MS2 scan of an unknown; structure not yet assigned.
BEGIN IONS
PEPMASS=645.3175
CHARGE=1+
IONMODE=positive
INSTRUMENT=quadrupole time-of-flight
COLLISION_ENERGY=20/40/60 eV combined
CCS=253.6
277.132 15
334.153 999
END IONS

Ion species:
[2M+Na]+
Formula:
C18H21N3O2
Tentative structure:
CNC(=O)N1CCCC(NC(=O)c2ccc3ccccc3c2)C1
